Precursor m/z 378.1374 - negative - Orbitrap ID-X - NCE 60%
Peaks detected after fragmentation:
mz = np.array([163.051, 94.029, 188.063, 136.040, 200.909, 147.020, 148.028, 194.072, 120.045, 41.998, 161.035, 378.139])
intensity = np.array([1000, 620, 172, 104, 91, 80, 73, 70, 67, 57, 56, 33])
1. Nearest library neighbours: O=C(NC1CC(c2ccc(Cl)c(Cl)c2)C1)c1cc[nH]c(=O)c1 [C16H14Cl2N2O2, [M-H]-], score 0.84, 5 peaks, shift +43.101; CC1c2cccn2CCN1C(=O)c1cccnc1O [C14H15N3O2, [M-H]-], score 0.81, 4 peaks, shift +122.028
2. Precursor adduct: [M-H]-
3. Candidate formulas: C11H20F2N9O2P (+0.3 ppm), C20H18FN5O2 (+0.6 ppm), C12H25N7O3S2 (-3.6 ppm), C10H24F2N5O6P (+3.8 ppm), C23H25NS2 (+4.8 ppm); 48 CHNOPSFCl formulas within 5 ppm
4. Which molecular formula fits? C20H18FN5O2
5. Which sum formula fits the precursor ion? C20H17FN5O2-
6. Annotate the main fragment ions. 188.063 C10H7FN3-; 163.051 C8H7N2O2-; 147.020 C7H3N2O2-; 136.040 C7H6NO2-; 94.029 C5H4NO-
7. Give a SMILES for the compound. n1cc(O)cc(C(=O)N2CCN(c3ncnc(-c4ccccc4)c3F)CC2)c1
